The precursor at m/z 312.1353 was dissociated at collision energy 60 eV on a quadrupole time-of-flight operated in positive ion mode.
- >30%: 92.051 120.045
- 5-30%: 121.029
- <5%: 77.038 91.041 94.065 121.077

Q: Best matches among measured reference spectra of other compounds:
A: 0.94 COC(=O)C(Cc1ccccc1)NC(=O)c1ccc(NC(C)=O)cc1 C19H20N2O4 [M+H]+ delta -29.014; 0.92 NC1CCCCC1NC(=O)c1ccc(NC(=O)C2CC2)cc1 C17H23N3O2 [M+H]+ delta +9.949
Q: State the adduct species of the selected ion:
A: [M+H]+
Q: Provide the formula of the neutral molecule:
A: C17H17N3O3
Q: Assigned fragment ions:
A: 121.077 C7H9N2+; 120.045 C7H6NO+; 94.065 C6H8N+; 92.051 C6H6N+
Q: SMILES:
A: CNC(=O)c1ccc(NC(=O)c2ccc(NC(C)=O)cc2)cc1
